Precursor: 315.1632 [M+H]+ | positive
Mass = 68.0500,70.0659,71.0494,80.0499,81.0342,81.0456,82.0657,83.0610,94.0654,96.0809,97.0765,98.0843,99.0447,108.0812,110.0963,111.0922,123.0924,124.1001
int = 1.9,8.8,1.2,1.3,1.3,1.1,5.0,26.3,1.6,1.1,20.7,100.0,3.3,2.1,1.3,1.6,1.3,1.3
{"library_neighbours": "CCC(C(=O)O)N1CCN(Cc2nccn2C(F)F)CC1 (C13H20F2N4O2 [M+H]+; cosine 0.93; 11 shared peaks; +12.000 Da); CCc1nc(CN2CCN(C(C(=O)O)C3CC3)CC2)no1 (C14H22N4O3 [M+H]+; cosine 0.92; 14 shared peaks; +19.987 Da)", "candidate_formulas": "C14H20F2N4O2 (+1.6 ppm), C19H23ClN2 (+3.0 ppm), C10H27N4O3PS (+5.7 ppm), C20H18N4 (+8.8 ppm); 33 CHNOPSFCl formulas within 10 ppm", "formula": "C14H20F2N4O2", "precursor_ion": "C14H21F2N4O2+", "smiles": "C1CC1C(C(=O)O)N1CCN(Cc2nccn2C(F)F)CC1", "name": "2-cyclopropyl-2-(4-{[1-(difluoromethyl)-1H-imidazol-2-yl]methyl}piperazin-1-yl)acetic acid", "instrument": "Bruker timsTOF Pro 2", "collision_energy": "60 eV", "ccs": "168.3"}
